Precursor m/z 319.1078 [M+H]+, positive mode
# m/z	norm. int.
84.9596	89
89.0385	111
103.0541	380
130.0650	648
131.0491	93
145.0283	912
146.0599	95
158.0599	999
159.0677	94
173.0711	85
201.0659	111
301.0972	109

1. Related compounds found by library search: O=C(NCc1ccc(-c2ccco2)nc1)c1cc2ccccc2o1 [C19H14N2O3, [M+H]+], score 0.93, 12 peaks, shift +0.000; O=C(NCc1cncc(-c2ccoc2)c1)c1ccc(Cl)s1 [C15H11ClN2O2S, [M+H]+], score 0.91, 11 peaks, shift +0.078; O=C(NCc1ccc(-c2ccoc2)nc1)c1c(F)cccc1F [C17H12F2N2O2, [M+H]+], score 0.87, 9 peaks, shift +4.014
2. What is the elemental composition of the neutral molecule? C19H14N2O3
3. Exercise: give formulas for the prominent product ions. 301.0972 C19H13N2O2+, 201.0659 C11H9N2O2+, 158.0599 C10H8NO+, 146.0599 C9H8NO+, 145.0283 C9H5O2+, 130.0650 C9H8N+, 103.0541 C8H7+, 89.0385 C7H5+
4. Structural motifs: amide; benzene ring; pyridine; furan
5. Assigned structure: c1c(CNC(=O)c2cc3ccccc3o2)cncc1-c1ccoc1
6. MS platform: Orbitrap ID-X
7. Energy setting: NCE 60%
